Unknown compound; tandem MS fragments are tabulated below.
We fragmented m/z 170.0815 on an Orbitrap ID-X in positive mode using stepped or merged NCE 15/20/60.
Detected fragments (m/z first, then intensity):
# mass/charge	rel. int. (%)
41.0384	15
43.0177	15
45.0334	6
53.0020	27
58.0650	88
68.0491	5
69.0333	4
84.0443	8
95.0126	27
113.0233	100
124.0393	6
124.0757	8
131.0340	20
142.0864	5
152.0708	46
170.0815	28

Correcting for [M+H]+, the parent compound comes out at 170.0815 - 1.0073 = 169.0742 Da.
Searched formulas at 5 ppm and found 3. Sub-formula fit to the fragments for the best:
C8H11NO3 +2.0 ppm, 95%
C6H13F2NS +3.2 ppm, 54%
C5H12FNO4 -4.8 ppm, 25%
The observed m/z 152.0708 matches C8H10NO2+, which is contained in C8H11NO3 and absent from C6H13F2NS.
Given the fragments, C8H11NO3 is the most plausible formula (+2.0 ppm; RDBE 4).
Fragment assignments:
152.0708 C8H10NO2+, loss of water (H2O)
113.0233 C5H5O3+, loss of C3H7N
95.0126 C5H3O2+, loss of C3H9NO
58.0650 C3H8N+, loss of C5H4O3
53.0020 C3HO+, loss of C5H11NO2
43.0177 C2H3O+, loss of C6H9NO2
41.0384 C3H5+, loss of C5H7NO3
The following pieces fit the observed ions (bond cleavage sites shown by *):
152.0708 *C(=O)C1(C(=O)NC2CC2)CC1
113.0233 *C(=O)C1(C(=O)O)CC1
95.0126 *C(=O)C1(C(*)=O)CC1
58.0650 *NC1CC1
Taken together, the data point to O=C(O)C1(C(=O)NC2CC2)CC1 (C8H11NO3).
